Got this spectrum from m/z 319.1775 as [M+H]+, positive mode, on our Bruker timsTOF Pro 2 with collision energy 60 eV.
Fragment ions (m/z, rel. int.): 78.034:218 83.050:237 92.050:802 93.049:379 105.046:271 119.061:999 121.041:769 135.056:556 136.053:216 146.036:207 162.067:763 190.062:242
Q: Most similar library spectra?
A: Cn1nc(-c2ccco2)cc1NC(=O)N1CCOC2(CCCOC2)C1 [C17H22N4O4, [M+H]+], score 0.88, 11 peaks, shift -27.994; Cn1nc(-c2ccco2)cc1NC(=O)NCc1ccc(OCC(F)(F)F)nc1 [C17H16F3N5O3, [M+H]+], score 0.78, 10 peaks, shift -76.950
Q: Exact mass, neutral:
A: 318.1692
Q: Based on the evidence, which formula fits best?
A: C16H22N4O3
Q: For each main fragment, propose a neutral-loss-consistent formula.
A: 190.062 C9H8N3O2+, 162.067 C8H8N3O+, 135.056 C7H7N2O+, 121.041 C6H5N2O+, 119.061 C7H7N2+, 105.046 C6H5N2+, 92.050 C6H6N+, 83.050 C5H7O+
Q: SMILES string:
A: C(=O)(Nc1cc(-c2ccco2)nn1C)N(CC)CC1CCCO1
